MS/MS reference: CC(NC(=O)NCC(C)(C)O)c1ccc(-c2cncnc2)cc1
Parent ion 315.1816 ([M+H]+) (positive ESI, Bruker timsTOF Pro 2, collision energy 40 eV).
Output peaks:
72.081 48
115.053 3
115.086 7
127.055 4
128.058 3
128.063 6
129.070 45
142.068 2
156.081 33
168.068 22
183.092 100
226.096 2
CCS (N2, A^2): 180.9
